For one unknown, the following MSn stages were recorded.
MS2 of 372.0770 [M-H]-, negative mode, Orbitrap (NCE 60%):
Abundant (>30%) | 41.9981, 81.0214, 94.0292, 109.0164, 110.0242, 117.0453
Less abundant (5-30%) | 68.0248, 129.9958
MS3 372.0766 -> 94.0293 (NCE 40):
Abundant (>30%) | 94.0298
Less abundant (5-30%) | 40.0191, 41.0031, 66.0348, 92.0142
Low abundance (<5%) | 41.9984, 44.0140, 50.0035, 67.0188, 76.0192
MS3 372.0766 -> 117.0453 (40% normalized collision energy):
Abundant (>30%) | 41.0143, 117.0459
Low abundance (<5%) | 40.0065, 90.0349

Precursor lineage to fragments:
C16H14N5O4S- -(C11H10N4O3S)-> C5H4NO-
1. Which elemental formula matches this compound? C16H15N5O4S
2. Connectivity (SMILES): CCOc1ncccc1S(=O)(=O)NC(=O)c1ccc(-n2cnnc2)cc1
